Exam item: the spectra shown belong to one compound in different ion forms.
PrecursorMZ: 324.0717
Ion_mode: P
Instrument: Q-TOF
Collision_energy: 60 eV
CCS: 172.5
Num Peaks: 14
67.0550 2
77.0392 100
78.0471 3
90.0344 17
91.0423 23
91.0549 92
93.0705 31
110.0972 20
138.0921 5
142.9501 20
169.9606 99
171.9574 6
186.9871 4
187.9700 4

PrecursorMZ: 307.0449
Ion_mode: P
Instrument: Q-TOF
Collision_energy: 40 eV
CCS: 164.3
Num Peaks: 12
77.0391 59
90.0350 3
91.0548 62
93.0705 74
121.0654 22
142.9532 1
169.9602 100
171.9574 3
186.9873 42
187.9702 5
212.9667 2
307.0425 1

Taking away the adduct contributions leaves 323.0644 from 324.0717 as [M+H]+; 323.0642 from 307.0449 as [M+H-NH3]+.
{"formula": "C14H18BrN3O", "fragments": "from the [M+H-NH3]+ precursor, 186.9873 C6H8BrN2+; 169.9602 C6H5BrN+; 93.0705 C7H9+; 91.0548 C7H7+; 77.0391 C6H5+", "smiles": "NC1CC2CC(C(=O)NCc3ccc(Br)cn3)CC12"}
